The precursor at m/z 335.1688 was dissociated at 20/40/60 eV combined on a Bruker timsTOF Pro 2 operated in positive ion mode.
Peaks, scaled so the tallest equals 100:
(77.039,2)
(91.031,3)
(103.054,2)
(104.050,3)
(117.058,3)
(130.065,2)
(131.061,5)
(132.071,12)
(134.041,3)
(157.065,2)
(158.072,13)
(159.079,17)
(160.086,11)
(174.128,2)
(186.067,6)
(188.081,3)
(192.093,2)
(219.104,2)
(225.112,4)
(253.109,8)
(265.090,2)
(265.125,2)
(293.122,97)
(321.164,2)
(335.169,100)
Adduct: [M+H]+
Neutral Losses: C3H6 (propene) to 293.122
Formula: C17H20F2N4O
Groups: amide; pyridine; pyrrolidine; pyrazole
Name: (3R,4S)-1-[6-cyclopropyl-1-(propan-2-yl)-1H-pyrazolo[3,4-b]pyridine-4-carbonyl]-3,4-difluoropyrrolidine
Smiles: CC(C)n1ncc2c(C(=O)N3CC(F)C(F)C3)cc(C3CC3)nc21
